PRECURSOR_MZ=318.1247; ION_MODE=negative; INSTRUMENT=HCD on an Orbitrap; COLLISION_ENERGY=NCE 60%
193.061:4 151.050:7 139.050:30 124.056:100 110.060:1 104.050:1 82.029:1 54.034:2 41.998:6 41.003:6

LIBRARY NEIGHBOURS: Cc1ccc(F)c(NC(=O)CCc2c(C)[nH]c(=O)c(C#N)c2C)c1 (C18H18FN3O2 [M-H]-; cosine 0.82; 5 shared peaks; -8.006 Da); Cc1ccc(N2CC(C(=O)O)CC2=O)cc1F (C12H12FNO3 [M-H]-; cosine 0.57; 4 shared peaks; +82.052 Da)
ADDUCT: [M-H]-
CANDIDATE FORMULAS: C10H19FN7O2P (-0.7 ppm), C14H20F3N3S (-3.2 ppm), C16H18FN3O3 (-3.9 ppm); 21 CHNOPSFCl formulas within 5 ppm
FORMULA: C16H18FN3O3
PRECURSOR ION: C16H17FN3O3-
FRAGMENTS: 151.050 C7H7N2O2-, 139.050 C6H7N2O2-, 124.056 C7H7FN-, 41.998 CNO-, 41.003 C2HO-
SMILES: Cc1ccc(NC(=O)CCc2c(C)[nH]c(=O)n(C)c2=O)cc1F
